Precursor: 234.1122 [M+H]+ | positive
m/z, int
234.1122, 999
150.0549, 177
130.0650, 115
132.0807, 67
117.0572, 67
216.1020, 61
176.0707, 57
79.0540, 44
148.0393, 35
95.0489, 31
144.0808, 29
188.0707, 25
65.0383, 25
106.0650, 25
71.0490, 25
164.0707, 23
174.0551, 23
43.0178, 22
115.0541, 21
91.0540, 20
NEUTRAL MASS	233.1052
FORMULA	C13H15NO3
FRAGMENTS	216.1020 C13H14NO2+, 150.0549 C8H8NO2+, 132.0807 C9H10N+, 130.0650 C9H8N+, 117.0572 C8H7N+
NAME	4-{8-oxa-3-azabicyclo[3.2.1]octan-3-yl}benzoic acid
SMILES	O=C(O)c1ccc(N2CC3CCC(C2)O3)cc1
INSTRUMENT	Orbitrap ID-X
COLLISION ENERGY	NCE 15/20/45/60 merged
